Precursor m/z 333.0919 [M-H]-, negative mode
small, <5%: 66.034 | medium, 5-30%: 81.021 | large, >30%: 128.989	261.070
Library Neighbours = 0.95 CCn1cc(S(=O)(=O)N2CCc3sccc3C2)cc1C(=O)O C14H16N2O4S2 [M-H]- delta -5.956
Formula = C16H18N2O4S
Groups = carboxylic acid; sulfonamide; benzene ring
Smiles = CCn1cc(S(=O)(=O)N2CCc3ccccc3C2)cc1C(=O)O
Name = 1-ethyl-4-(1,2,3,4-tetrahydroisoquinoline-2-sulfonyl)-1H-pyrrole-2-carboxylic acid
Instrument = Bruker timsTOF Pro 2
Collision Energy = 40 eV
Ccs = 182.2
